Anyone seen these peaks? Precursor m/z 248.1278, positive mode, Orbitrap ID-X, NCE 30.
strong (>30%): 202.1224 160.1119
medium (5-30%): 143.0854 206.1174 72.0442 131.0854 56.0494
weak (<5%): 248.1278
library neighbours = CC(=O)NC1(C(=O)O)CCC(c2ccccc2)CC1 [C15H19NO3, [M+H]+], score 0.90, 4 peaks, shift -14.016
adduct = [M+H]+
neutral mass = 247.1208
formula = C14H17NO3
fragments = 206.1174 C12H16NO2+; 202.1224 C13H16NO+; 160.1119 C11H14N+; 143.0854 C11H11+; 131.0854 C10H11+; 72.0442 C3H6NO+; 56.0494 C3H6N+
smiles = CC(=O)N1CCC(C(=O)O)(c2ccccc2)CC1
